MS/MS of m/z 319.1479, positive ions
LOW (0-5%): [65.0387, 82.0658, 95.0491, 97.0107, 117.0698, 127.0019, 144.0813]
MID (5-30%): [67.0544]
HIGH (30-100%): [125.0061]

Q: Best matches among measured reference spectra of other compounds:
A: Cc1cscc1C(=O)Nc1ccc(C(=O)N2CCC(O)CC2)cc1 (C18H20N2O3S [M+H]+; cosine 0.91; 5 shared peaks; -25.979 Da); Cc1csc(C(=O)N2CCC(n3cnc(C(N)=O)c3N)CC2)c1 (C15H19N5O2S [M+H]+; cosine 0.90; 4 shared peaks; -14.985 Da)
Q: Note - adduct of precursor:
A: [M+H-CH3OH]+
Q: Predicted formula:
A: C18H26N2O3S
Q: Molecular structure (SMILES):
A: COC(C)(C(=O)N1CCC(NC(=O)c2ccc(C)s2)CC1)C1CC1
Q: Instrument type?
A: Bruker timsTOF Pro 2
Q: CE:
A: 40 eV
Q: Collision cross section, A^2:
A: 177.9
